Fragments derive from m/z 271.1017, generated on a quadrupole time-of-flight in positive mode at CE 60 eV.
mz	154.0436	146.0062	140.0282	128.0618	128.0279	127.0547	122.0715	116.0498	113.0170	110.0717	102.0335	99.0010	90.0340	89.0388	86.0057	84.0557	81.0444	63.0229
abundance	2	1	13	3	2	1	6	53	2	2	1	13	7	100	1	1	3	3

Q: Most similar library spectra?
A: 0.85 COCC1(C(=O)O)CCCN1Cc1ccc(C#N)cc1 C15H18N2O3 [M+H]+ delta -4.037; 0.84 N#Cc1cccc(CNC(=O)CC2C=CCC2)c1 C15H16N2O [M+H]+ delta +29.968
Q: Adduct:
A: [M+H]+
Q: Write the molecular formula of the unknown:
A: C14H14N4S
Q: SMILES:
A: C=CCn1c(C)nnc1SCc1cccc(C#N)c1
